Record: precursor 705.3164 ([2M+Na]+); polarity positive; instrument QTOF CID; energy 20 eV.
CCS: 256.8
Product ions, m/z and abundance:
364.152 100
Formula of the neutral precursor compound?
C20H23NO4
